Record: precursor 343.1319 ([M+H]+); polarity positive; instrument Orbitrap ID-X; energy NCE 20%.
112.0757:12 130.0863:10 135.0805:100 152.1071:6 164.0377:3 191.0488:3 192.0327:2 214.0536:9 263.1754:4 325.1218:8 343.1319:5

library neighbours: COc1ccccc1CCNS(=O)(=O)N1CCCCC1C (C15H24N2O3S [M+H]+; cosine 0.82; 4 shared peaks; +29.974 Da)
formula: C15H22N2O5S
fragments: 325.1218 C15H21N2O4S+; 214.0536 C9H12NO3S+; 135.0805 C9H11O+; 130.0863 C6H12NO2+; 112.0757 C6H10NO+
neutral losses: H2O (water) to 325.1218
smiles: O=S(=O)(NCCc1cccc(OC)c1)N1CCC(C(=O)O)CC1
